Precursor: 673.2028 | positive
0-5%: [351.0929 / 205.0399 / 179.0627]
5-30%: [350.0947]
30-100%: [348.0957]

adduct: [2M+Na]+
formula: C15H17F2N3OS
groups: urea, benzene ring, thiazole, aryl fluoride
smiles: CCC(NC(=O)NCc1cc(F)cc(F)c1)c1nc(C)cs1
name: 1-[(3,5-difluorophenyl)methyl]-3-[1-(4-methyl-1,3-thiazol-2-yl)propyl]urea
instrument: Bruker timsTOF Pro 2
collision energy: 20/40/60 eV combined
ccs: 241.9
